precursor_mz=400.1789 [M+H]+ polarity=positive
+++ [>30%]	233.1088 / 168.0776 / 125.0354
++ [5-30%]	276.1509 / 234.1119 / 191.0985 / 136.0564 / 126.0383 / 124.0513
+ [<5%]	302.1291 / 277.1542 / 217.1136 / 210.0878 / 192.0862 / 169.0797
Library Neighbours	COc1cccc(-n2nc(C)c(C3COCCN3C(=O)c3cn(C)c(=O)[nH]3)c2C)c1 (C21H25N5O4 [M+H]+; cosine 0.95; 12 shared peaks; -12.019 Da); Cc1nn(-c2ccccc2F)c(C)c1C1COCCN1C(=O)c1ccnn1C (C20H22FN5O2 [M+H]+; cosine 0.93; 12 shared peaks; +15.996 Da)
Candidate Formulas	C20H22FN5O3 (+2.4 ppm), C12H26FN7O5S (+4.0 ppm), C28H21N3 (-4.8 ppm), C18H32Cl2FNO3 (-6.8 ppm); 88 CHNOPSFCl formulas within 10 ppm
Formula	C20H22FN5O3
Fragments	276.1509 C15H19FN3O+; 233.1088 C13H14FN2O+; 217.1136 C13H14FN2+; 210.0878 C9H12N3O3+; 191.0985 C11H12FN2+
Smiles	Fc1ccccc1-n1nc(C)c(C2COCCN2C(=O)c2cn(C)c(=O)[nH]2)c1C
Instrument	Bruker timsTOF Pro 2
Collision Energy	40 eV
Ccs	198.9
